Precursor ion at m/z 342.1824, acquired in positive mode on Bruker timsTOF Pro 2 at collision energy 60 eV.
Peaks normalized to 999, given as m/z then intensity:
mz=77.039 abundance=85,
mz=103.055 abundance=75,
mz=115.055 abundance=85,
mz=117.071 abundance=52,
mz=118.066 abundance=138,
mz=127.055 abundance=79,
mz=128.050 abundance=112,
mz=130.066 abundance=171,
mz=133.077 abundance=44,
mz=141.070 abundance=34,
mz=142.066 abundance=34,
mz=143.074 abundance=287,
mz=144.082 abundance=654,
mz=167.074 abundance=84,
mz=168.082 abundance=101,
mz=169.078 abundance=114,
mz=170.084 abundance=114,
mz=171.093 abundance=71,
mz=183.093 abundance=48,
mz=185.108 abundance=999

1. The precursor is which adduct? [M+H]+
2. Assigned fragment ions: 185.108 C12H13N2+; 169.078 C11H9N2+; 118.066 C8H8N+
3. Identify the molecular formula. C19H23N3O3
4. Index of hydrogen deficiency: 10
5. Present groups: carboxylic acid; amide; benzene ring; pyrrolidine; pyrazole
6. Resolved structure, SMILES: Cc1nn(-c2ccccc2)c(C)c1CC(=O)N1CCC(C)(C(=O)O)C1
7. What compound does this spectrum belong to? 1-[2-(3,5-dimethyl-1-phenyl-1H-pyrazol-4-yl)acetyl]-3-methylpyrrolidine-3-carboxylic acid
